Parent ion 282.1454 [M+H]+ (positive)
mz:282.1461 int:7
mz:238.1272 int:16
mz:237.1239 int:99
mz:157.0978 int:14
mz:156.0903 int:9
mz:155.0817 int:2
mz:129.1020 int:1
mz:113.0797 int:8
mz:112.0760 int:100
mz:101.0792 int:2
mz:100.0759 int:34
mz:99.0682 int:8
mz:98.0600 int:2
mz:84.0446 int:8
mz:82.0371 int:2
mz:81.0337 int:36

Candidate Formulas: C13H19N3O4 (+2.0 ppm), C14H20FN3S (+6.9 ppm), C13H19F4NO (-7.7 ppm); 17 CHNOPSFCl formulas within 10 ppm
Formula: C13H19N3O4
Groups: amide, tertiary amine, morpholine, furan
Smiles: CC1OCCN(CC(=O)NCc2ccco2)C1C(N)=O
Instrument: Bruker timsTOF Pro 2
Collision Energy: 20/40/60 eV combined
Ccs: 165.4
